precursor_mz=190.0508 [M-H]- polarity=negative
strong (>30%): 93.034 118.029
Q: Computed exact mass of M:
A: 191.0582
Q: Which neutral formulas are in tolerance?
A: C8H11F2NS (+0.3 ppm), C10H9NO3 (-0.9 ppm), C5H10ClN5O (+3.6 ppm)
Q: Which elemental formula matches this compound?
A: C10H9NO3
Q: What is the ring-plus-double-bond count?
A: 7
Q: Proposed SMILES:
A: O=C(O)CCc1nc2ccccc2o1
Q: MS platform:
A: Orbitrap ID-X
Q: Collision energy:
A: NCE 60
